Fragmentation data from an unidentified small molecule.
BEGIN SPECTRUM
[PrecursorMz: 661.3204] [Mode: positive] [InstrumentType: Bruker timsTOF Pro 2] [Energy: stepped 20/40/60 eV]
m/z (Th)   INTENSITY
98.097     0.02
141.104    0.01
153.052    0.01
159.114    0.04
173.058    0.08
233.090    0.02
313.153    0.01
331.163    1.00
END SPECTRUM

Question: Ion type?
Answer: [2M+H]+
Question: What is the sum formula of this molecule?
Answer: C16H21F3N2O2
Question: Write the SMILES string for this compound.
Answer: c1cc(C(F)(F)F)ccc1C(C)NC(=O)NC1CCC(O)CC1
Question: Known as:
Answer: 3-[(1r,4r)-4-hydroxycyclohexyl]-1-[(1R)-1-[4-(trifluoromethyl)phenyl]ethyl]urea
